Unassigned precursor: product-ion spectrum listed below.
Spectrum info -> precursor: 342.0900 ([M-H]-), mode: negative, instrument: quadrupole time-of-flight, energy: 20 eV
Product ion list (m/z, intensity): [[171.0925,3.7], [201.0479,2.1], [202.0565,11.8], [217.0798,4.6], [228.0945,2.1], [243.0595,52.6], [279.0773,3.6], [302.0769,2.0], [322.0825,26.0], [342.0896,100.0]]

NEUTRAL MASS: 343.0966
PRECURSOR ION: C15H15F3N3OS-
NEUTRAL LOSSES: FH (hydrogen fluoride) to 322.0825
FORMULA: C15H16F3N3OS
RDBE: 8
GROUPS: amide, thioether, benzene ring, imidazole, trifluoromethyl
SMILES: Cc1[nH]c(SCC(=O)NCC(F)(F)F)nc1Cc1ccccc1
